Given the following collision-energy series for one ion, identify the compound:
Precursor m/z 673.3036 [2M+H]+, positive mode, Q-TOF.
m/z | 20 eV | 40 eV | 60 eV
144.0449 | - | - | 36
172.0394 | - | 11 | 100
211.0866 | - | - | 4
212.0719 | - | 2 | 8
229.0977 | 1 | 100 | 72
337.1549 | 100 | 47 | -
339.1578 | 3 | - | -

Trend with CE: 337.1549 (C20H21N2O3+) dominant early, 172.0394 (C10H6NO2+) dominant late.
Question: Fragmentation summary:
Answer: 337.1549 C20H21N2O3+; 229.0977 C13H13N2O2+; 172.0394 C10H6NO2+; 144.0449 C9H6NO+
Question: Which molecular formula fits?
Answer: C20H20N2O3
Question: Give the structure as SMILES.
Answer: Cc1cccc(OC(C)CNC(=O)c2cc3ccccc3c(=O)[nH]2)c1
